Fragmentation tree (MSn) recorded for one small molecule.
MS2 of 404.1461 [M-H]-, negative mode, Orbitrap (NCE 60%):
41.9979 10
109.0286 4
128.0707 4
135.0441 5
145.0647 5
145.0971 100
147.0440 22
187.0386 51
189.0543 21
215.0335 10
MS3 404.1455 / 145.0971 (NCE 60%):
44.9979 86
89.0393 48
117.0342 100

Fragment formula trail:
C19H22N3O7-, minus C13H9NO5 gives C6H13N2O2-
{"formula": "C19H23N3O7", "smiles": "Cc1c(CC(=O)NC(CCCCNC(N)=O)C(=O)O)c(=O)oc2cc(O)ccc12", "name": "EiM07-28582"}
